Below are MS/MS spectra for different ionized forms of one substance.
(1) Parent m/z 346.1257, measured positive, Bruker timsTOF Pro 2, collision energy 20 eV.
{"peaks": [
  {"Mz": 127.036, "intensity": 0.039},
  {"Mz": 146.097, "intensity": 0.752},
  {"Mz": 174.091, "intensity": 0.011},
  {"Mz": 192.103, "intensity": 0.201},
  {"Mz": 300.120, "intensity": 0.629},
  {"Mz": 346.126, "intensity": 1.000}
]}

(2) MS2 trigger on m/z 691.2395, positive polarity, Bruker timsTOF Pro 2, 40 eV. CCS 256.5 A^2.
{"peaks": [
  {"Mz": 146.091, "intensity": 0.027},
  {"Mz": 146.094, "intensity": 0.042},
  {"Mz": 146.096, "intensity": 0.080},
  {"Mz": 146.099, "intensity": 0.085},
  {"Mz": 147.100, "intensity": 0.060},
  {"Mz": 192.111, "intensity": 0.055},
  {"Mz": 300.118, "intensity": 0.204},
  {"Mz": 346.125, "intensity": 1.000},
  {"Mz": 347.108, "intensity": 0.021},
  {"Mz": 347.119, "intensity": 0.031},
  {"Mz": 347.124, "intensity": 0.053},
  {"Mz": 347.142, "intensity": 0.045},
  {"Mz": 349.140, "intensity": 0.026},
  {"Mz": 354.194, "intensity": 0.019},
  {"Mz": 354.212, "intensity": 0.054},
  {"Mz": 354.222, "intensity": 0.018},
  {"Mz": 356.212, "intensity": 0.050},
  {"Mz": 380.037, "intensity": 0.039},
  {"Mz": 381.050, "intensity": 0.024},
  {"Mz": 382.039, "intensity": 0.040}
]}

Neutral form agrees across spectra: 345.1184 from 346.1257 as [M+H]+; 345.1161 from 691.2395 as [2M+H]+.
1. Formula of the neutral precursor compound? C19H17F2NO3
2. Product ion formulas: from the [2M+H]+ precursor, 346.125 C19H18F2NO3+, 146.096 C10H12N+
3. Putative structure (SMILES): O=C(Cc1cc(F)ccc1F)N1CCC(C(=O)O)(c2ccccc2)C1
